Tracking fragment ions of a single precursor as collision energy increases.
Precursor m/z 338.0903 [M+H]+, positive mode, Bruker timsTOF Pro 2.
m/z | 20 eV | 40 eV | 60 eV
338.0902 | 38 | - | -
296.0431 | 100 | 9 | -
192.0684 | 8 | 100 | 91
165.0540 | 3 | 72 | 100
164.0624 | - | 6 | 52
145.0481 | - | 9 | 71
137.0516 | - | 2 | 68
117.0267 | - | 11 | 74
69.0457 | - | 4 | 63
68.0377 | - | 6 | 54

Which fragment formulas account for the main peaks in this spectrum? 296.0431 C8H9F3N5O2S+, 69.0457 C3H5N2+, 68.0377 C3H4N2+
Formula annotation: C11H14F3N5O2S
What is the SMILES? CC(C)n1cc(S(=O)(=O)Nc2cn(C)nc2C(F)(F)F)cn1
